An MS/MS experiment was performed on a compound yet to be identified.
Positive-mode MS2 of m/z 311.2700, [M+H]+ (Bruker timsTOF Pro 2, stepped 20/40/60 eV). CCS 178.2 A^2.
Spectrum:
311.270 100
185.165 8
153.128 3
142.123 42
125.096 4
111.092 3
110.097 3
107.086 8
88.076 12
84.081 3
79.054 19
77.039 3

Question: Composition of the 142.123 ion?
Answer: C8H16NO+
Question: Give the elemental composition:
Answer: C18H34N2O2
Question: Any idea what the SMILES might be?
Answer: CCOC1CC(NC2CCN(CCOC)CC2)C12CCCC2
Question: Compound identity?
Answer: N-{3-ethoxyspiro[3.4]octan-1-yl}-1-(2-methoxyethyl)piperidin-4-amine
